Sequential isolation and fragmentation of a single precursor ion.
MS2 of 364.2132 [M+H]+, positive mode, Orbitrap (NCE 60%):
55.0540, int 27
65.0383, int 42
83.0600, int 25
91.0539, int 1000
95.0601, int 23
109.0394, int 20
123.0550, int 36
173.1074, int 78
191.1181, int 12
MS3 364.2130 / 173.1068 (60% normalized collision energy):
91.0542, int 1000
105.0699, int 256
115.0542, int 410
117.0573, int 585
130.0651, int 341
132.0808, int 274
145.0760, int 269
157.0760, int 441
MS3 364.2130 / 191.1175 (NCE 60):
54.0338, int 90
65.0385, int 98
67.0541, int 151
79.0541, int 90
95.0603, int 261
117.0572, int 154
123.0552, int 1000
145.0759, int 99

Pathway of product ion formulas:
C21H26N5O+, minus C10H13N3O gives C11H13N2+
C21H26N5O+, minus C10H11N3 gives C11H15N2O+
- Proposed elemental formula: C21H25N5O
- SMILES: Cn1cc(C(=O)Nc2cnn(Cc3ccccc3)c2)c(C2CCCCC2)n1
